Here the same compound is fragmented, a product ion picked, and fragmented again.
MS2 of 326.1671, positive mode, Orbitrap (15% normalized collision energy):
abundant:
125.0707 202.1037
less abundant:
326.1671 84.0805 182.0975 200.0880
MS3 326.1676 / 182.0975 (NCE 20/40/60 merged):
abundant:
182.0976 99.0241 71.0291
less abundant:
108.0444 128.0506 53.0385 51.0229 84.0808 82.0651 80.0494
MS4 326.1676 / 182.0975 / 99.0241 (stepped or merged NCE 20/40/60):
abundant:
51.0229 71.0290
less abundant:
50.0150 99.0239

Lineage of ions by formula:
C16H22F2N3O2+, minus C6H9FN2O gives C10H13FNO+, minus C5H9N gives C5H4FO+
Adduct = [M+H]+
Formula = C16H21F2N3O2
Smiles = c1nc(OC2CCN(C(=O)C3CC(F)(F)C3)CC2)ncc1CC
